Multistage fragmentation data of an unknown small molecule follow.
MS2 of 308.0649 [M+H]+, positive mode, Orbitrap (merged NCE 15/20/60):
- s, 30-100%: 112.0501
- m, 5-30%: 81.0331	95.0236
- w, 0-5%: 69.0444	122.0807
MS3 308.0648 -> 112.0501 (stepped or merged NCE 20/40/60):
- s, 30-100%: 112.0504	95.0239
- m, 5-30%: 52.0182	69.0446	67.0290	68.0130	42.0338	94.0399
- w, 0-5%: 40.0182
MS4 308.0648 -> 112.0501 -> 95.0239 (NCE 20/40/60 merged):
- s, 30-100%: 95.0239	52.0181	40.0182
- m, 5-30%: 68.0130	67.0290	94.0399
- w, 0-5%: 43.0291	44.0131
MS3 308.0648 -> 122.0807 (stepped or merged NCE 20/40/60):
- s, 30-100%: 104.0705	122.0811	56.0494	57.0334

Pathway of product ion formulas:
C9H15N3O7P+ -(C5H9O6P)-> C4H6N3O+ -(H3N)-> C4H3N2O+
- What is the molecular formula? C9H14N3O7P
- Ontology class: Pyrimidine nucleotides
- Translate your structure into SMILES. Nc1ccn(C2CC(O)C(COP(=O)(O)O)O2)c(=O)n1
- What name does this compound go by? [(2R,3S,5R)-3-hydroxy-5-(2-hydroxy-4-iminopyrimidin-1-yl)oxolan-2-yl]methyl dihydrogen phosphate
- Occurrence, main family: Enterobacteriaceae
